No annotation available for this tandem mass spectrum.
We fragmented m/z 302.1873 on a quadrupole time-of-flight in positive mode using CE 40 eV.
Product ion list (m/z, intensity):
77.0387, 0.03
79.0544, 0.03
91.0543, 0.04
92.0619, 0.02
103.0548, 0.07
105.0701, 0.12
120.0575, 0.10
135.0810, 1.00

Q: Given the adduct [M+H]+, what is the neutral mass? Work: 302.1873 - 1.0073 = 301.1800 Da.
Elemental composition C17H23N3O2 (+3.3 ppm, RDBE 8), picked from 16 formulas within 10 ppm.
Explaining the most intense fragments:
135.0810 C9H11O+, loss of C8H13N3O
120.0575 C6H6N3+, loss of C11H18O2
105.0701 C8H9+, loss of C9H15N3O2
103.0548 C8H7+, loss of C9H17N3O2
91.0543 C7H7+, loss of C10H17N3O2; benzyl/tropylium
79.0544 C6H7+, loss of C11H17N3O2
77.0387 C6H5+, loss of C11H19N3O2; phenyl
Compound: 5-(cyclopentylmethyl)-N-[(3-methoxy-4-methylphenyl)methyl]-1,3,4-oxadiazol-2-amine. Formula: C17H23N3O2. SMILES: n1nc(NCc2ccc(C)c(OC)c2)oc1CC1CCCC1.
